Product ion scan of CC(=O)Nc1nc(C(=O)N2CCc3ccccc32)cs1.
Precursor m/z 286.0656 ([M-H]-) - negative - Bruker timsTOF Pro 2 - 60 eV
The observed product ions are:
INTENSE, > 30 %: 83.026; 116.051 [C8H6N-]. MODERATE, 5–30 %: 70.983; 96.987 [C3HN2S-]; 97.995 [C3H2N2S-]; 118.066 [C8H8N-]; 210.066. FAINT, ≤ 5 %: 65.015; 65.998; 68.002; 124.982 [C4HN2OS-]; 143.063.
